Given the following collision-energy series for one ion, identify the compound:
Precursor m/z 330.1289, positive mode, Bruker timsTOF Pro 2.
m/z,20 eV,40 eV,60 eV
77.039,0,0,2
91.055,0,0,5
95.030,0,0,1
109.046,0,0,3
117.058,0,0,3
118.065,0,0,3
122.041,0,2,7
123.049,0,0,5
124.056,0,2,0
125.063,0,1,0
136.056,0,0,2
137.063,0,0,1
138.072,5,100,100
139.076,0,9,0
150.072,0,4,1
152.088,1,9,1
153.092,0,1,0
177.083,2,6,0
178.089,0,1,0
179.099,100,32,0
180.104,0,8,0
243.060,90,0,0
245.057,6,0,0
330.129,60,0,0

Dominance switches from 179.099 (C10H12FN2+) to 138.072 (C8H9FN+) across the collision energy range.
What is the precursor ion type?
[M+H]+
Fragment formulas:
243.060 C10H12FN2O2S+; 179.099 C10H12FN2+; 138.072 C8H9FN+
Which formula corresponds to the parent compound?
C14H20FN3O3S
Identify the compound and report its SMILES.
O=S(=O)(N1CCOCC1)N1CCN(c2ccccc2F)CC1
Substance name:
4-{[4-(2-fluorophenyl)piperazin-1-yl]sulfonyl}morpholine
